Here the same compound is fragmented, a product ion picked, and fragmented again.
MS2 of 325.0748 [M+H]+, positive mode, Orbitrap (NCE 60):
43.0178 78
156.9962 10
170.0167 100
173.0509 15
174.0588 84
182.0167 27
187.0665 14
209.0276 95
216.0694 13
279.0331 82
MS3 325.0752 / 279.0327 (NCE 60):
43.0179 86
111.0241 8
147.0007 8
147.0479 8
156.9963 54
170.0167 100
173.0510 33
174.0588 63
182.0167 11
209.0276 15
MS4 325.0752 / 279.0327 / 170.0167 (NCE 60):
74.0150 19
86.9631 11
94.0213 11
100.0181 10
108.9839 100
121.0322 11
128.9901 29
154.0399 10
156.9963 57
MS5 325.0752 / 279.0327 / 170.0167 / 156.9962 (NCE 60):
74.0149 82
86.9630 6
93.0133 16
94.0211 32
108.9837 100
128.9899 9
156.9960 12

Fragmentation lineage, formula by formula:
C15H15ClFN2O3+, minus C2H6O gives C13H9ClFN2O2+
{"formula": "C15H14ClFN2O3", "smiles": "CCOC(=O)c1nn(-c2ccc(F)cc2Cl)c(C)c1C(C)=O"}
